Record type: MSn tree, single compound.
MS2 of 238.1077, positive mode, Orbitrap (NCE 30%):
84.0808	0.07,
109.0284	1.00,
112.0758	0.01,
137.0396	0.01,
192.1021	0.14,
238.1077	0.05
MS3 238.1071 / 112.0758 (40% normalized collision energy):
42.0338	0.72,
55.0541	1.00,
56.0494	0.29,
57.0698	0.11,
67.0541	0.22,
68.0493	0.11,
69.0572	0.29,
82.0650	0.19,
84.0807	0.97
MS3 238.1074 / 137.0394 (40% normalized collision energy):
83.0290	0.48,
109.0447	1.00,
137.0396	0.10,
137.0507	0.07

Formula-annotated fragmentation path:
C12H16NO4+, minus C6H6O3 gives C6H10NO+
Precursor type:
[M+H]+
Elemental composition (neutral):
C12H15NO4
Putative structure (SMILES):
O=C(O)C1(C)CCN(C(=O)c2ccc(C)o2)C1
